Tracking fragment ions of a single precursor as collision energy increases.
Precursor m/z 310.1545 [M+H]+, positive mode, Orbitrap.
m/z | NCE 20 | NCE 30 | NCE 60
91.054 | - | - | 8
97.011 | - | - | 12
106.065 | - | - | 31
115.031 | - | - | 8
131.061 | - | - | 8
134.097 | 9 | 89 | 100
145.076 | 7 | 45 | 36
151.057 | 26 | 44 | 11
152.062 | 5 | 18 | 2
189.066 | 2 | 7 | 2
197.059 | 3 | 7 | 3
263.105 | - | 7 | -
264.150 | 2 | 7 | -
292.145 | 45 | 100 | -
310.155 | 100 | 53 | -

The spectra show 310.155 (C18H20N3O2+) as the strongest signal at low energy, with 134.097 (C9H12N+) taking its place at high energy.
fragments: 292.145 C18H18N3O+, 145.076 C9H9N2+, 134.097 C9H12N+, 106.065 C7H8N+
formula: C18H19N3O2
smiles: CCN(C(=O)Cn1c(CO)nc2ccccc21)c1ccccc1
